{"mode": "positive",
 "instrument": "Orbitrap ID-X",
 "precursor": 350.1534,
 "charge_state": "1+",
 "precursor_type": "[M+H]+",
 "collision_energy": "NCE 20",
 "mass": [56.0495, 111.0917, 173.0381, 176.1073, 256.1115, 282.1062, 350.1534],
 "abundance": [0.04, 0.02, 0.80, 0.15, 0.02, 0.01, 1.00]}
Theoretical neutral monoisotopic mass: 349.1460. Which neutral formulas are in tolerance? C17H23N3O3S (+0.3 ppm), C17H20F5NO (-1.1 ppm), C11H26Cl2FN5O2 (+3.9 ppm), C16H28ClNO3S (-4.9 ppm); 33 CHNOPSFCl formulas within 5 ppm. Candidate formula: C17H23N3O3S. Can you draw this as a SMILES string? c1cc(O)ccc1C1CCN(S(=O)(=O)c2c(C)nn(C)c2C)CC1.
